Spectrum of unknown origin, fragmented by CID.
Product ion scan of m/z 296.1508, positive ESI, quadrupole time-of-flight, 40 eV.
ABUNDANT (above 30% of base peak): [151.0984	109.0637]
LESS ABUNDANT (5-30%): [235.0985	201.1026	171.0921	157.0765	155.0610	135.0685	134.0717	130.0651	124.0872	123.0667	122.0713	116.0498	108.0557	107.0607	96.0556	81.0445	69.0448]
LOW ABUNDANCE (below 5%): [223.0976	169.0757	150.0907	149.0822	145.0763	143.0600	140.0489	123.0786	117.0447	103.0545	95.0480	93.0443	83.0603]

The [M+H]+ assignment implies a neutral mass of 296.1508 - 1.0073 = 295.1435 Da.
Searched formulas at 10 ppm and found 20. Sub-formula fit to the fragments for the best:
C16H17N5O +0.7 ppm, 97%
C13H18FN5O2 -3.1 ppm, 94%
C14H22N3O2P -4.9 ppm, 78%
C11H17F4N5 +5.1 ppm, 67%
Rather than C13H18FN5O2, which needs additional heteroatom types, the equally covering C16H17N5O is selected (+0.7 ppm, RDBE 11).
My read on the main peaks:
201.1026 C12H13N2O+, loss of C4H5N3
171.0921 C11H11N2+, loss of C5H7N3O
157.0765 C10H9N2+, loss of C6H9N3O
151.0984 C7H11N4+, loss of C9H7NO
134.0717 C7H8N3+, loss of C9H10N2O
122.0713 C6H8N3+, loss of C10H10N2O
96.0556 C4H6N3+, loss of C12H12N2O
These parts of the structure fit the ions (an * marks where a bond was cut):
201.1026 *CN1CCOC(c2cccc(C#N)c2)C1
96.0556 *c1nccc(N)n1
Hit: 3-{4-[(4-aminopyrimidin-2-yl)methyl]morpholin-2-yl}benzonitrile, C16H17N5O, N#Cc1cccc(C2CN(Cc3nccc(N)n3)CCO2)c1
